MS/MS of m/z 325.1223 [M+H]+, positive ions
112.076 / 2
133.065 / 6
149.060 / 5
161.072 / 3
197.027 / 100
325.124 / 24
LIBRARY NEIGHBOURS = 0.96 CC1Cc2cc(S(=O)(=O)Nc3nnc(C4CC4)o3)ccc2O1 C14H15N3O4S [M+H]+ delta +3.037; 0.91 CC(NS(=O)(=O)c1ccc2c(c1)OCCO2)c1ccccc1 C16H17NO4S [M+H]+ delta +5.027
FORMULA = C15H20N2O4S
FRAGMENTS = 197.027 C9H9O3S+; 133.065 C9H9O+
SMILES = CC1NC(=O)CCC1NS(=O)(=O)c1ccc2c(c1)CCCO2
NAME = N-(2-methyl-6-oxopiperidin-3-yl)-3,4-dihydro-2H-1-benzopyran-6-sulfonamide
INSTRUMENT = Bruker timsTOF Pro 2
COLLISION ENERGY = 20 eV
